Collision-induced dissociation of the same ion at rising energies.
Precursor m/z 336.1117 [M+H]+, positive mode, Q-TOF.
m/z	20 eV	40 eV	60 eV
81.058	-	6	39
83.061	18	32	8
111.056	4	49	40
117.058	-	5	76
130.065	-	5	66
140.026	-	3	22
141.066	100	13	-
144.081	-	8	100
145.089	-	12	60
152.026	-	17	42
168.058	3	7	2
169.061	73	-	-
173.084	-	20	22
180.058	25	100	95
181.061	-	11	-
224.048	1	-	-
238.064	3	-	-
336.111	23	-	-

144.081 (C10H10N+) becomes the base peak at high energy, while 141.066 (C6H9N2O2+) holds that role at low energy.
Major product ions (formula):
180.058 C10H11ClN+; 169.061 C7H9N2O3+; 152.026 C8H7ClN+; 145.089 C10H11N+; 144.081 C10H10N+; 141.066 C6H9N2O2+; 140.026 C7H7ClN+; 130.065 C9H8N+
Which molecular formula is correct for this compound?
C16H18ClN3O3
What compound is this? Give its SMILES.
CCc1noc(COCC(=O)N2CCCc3cccc(Cl)c32)n1
